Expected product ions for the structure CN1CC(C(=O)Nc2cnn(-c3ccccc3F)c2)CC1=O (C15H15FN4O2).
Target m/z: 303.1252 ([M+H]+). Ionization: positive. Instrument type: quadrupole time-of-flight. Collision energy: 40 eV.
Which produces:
strong (>30%): 98.061 [C5H8NO+] 151.067 178.078 [C9H9FN3+] 232.088 [C12H11FN3O+]
medium (5-30%): 70.066 [C4H8N+] 111.055 [C5H7N2O+] 122.040 124.056 131.061 134.041 158.072 [C9H8N3+] 161.051 [C9H6FN2+] 189.083 190.081 206.073 [C10H9FN3O+] 214.078 [C12H9FN3+] 260.084 [C13H11FN3O2+]
weak (<5%): 121.040 [C6H5N2O+] 149.052 177.076 [C8H9N4O+]
